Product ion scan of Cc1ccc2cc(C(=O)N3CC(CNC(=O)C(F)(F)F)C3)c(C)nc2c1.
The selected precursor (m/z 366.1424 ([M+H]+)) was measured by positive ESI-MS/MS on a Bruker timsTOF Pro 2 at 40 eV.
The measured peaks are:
mz RelativeIntensity ion
156.0814 59
184.0764 100
186.0902 5 C12H12NO+
213.1030 19
241.1341 7 C15H17N2O+
366.1427 7 C18H19F3N3O2+
